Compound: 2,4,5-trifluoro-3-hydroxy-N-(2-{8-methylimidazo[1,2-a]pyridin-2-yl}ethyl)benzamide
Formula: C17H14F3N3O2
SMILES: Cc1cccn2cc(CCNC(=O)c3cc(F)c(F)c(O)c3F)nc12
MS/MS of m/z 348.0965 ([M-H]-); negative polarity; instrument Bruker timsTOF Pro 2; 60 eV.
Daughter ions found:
127.0005 999
147.0071 782
99.0065 406
135.0132 334
78.9999 317
107.0180 294
145.9990 202
182.0075 192
CCS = 180.3
